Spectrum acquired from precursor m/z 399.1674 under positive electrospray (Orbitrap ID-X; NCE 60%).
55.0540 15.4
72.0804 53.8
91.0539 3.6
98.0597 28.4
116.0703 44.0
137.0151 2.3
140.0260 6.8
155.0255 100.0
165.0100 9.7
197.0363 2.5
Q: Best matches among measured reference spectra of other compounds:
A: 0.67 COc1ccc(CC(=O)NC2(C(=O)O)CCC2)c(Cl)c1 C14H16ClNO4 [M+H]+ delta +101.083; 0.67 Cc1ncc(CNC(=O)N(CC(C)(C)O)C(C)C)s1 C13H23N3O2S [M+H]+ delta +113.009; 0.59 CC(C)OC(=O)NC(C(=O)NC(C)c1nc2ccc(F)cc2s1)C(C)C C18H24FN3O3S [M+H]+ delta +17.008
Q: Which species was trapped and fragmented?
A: [M+H]+
Q: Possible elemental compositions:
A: C13H27F5N4S2 (+1.0 ppm), C13H22N10O3S (+1.0 ppm), C20H28ClFN2OS (+1.6 ppm), C19H27ClN2O5 (-1.8 ppm); 59 CHNOPSFCl formulas within 5 ppm
Q: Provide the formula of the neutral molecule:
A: C19H27ClN2O5
Q: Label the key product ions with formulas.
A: 165.0100 C9H6ClO+; 155.0255 C8H8ClO+; 140.0260 C7H7ClN+; 116.0703 C5H10NO2+; 98.0597 C5H8NO+; 91.0539 C7H7+; 72.0804 C4H10N+; 55.0540 C4H7+
Q: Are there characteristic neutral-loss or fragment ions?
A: 91.0539 = benzyl/tropylium; 72.0804 = valine immonium
Q: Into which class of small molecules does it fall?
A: Peptidomimetics / Hybrid peptides
Q: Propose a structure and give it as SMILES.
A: COC(=O)CC(NC(=O)C(NC(=O)OC(C)C)C(C)C)c1ccc(Cl)cc1
Q: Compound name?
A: (S,S)-Valifenalate
